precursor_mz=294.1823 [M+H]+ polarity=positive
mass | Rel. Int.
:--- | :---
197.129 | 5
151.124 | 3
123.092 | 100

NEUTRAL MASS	293.1739
CANDIDATE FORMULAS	C14H28ClNO3 (-2.6 ppm), C15H23N3O3 (+3.7 ppm), C13H25F2N3S (+4.4 ppm), C13H20FN7 (-4.8 ppm); 14 CHNOPSFCl formulas within 10 ppm
FORMULA	C15H23N3O3
PRECURSOR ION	C15H24N3O3+
FRAGMENTS	123.092 C7H11N2+
GROUPS	carboxylic acid; amide; pyrazole
SMILES	c1(C)c(CC(C)C(=O)N(CC(=O)O)C2CC2)c(C)nn1C
INSTRUMENT	Bruker timsTOF Pro 2
COLLISION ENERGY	40 eV
CCS	162.4
